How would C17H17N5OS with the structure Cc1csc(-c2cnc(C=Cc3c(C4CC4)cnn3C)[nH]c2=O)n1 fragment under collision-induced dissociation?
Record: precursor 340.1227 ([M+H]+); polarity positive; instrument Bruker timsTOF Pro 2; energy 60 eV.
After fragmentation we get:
Peak m/z  Relative intensity
72.004  7
85.012  5
112.022  100
124.022  8
131.062  5
132.069  9
139.033  93
140.018  4
